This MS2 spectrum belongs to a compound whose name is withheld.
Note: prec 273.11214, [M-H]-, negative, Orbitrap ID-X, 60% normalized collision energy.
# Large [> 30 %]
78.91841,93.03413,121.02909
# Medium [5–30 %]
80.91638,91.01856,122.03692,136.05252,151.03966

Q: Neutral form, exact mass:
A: 274.1205
Q: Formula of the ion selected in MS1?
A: C16H17O4-
Q: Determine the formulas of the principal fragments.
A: 136.05252 C8H8O2-, 122.03692 C7H6O2-, 121.02909 C7H5O2-, 93.03413 C6H5O-, 91.01856 C6H3O-
Q: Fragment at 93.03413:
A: C6H5O-
Q: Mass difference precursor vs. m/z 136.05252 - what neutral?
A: C8H9O2
Q: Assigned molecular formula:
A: C16H18O4
Q: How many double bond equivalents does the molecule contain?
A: 8
Q: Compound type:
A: Phenylpropanoids and polyketides > Stilbenes
Q: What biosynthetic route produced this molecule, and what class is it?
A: Shikimates and Phenylpropanoids > Stilbenoids
Q: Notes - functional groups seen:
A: phenol, methoxy, benzene ring
Q: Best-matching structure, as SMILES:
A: COc1cc(O)cc(CCc2ccc(OC)c(O)c2)c1
Q: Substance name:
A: Gigantol
